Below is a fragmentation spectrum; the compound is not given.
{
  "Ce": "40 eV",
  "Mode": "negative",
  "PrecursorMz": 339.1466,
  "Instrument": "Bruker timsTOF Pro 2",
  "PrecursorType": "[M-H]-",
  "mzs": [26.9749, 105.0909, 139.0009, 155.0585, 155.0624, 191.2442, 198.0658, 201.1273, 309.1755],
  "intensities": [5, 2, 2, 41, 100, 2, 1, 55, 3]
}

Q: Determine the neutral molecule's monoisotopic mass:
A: 340.1535
Q: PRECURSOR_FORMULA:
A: C18H19N4O3-
Q: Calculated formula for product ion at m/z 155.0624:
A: C10H7N2-
Q: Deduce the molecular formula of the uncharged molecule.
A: C18H20N4O3
Q: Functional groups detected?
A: amide; benzene ring; morpholine; pyrimidine
Q: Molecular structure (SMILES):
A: O=C(NCCC(=O)N1CCOCC1)c1cnc(-c2ccccc2)nc1
